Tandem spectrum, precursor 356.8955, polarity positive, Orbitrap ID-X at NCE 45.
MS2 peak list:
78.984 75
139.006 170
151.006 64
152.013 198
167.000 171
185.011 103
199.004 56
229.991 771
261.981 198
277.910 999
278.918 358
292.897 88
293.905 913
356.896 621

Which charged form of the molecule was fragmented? [M+H]+
Calc. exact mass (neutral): 355.8883
From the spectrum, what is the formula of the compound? C8H6ClIN2O2S
Predicted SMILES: CS(=O)(=O)c1nc2cc(I)c(Cl)cc2[nH]1
